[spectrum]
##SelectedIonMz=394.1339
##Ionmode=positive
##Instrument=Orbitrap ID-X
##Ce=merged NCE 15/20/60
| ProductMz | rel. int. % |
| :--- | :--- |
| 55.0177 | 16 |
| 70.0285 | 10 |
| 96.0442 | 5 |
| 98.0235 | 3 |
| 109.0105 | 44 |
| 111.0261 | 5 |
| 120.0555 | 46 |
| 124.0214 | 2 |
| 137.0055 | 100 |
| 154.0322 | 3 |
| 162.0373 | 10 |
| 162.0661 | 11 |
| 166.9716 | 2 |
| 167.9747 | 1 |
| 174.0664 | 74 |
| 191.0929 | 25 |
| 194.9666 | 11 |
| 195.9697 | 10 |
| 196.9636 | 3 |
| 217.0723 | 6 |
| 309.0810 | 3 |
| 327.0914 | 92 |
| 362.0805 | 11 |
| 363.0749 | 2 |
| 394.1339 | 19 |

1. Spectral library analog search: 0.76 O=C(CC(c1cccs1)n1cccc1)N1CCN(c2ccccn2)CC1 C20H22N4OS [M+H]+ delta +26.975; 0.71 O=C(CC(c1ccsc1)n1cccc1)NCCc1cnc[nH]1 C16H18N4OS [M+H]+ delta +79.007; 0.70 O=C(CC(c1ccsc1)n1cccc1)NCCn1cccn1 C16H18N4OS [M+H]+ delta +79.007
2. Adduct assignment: [M+H]+
3. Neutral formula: C20H19N5O2S
4. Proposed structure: O=C(CC(c1ccsc1)n1cccc1)NCCc1nc(-c2ccccn2)no1
